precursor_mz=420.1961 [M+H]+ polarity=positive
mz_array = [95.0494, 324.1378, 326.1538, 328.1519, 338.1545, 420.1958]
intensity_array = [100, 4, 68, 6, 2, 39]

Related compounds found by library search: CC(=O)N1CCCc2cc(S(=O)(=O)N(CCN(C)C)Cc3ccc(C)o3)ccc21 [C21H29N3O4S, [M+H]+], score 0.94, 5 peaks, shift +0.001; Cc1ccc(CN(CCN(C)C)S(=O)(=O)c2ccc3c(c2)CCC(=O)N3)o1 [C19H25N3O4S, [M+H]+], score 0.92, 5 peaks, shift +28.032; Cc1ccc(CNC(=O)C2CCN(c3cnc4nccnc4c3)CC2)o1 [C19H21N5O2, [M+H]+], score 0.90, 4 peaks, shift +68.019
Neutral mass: 419.1879
Identify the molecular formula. C21H29N3O4S
Which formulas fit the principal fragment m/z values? 326.1538 C15H24N3O3S+; 324.1378 C15H22N3O3S+; 95.0494 C6H7O+
Please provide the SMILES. CC(=O)N1c2ccc(S(=O)(=O)N(CCN(C)C)Cc3ccc(C)o3)cc2CC1C
Instrument: Bruker timsTOF Pro 2
Collision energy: 20 eV
Collision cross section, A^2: 204.1
